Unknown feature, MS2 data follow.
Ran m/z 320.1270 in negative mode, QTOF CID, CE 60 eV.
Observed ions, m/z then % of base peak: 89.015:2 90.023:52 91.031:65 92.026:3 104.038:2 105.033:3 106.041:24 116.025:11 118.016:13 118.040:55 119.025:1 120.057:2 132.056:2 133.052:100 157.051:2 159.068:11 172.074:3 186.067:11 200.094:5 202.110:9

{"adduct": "[M-H]-", "fragments": "133.052 C6H5N4-, 118.040 C6H4N3-, 91.031 C5H3N2-", "formula": "C16H15N7O", "smiles": "N#Cc1c[nH]c(C(=O)N2CCC(Nc3ccc4nccn4n3)C2)c1"}
